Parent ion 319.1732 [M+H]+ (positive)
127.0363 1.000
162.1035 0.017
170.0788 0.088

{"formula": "C17H20F2N4", "fragments": "170.0788 C9H10F2N+, 127.0363 C7H5F2+", "smiles": "CN(Cc1ccc(F)c(F)c1)Cc1nnc(C2CC2)n1C1CC1", "instrument": "Bruker timsTOF Pro 2", "collision_energy": "40 eV", "ccs": "168.1"}
